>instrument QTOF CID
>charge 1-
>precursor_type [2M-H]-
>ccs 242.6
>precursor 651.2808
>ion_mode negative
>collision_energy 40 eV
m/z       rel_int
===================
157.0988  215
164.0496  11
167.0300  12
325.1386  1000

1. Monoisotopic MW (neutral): 326.1442
2. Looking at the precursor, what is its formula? C32H39F4N4O6-
3. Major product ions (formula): 157.0988 C7H13N2O2-
4. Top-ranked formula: C16H20F2N2O3
5. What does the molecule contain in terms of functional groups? carboxylic acid; amide; secondary amine; benzene ring; pyrrolidine; aryl fluoride
6. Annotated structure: CC1(NCC(=O)O)CCN(C(=O)CCc2cc(F)ccc2F)C1
7. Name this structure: 2-({1-[3-(2,5-difluorophenyl)propanoyl]-3-methylpyrrolidin-3-yl}amino)acetic acid
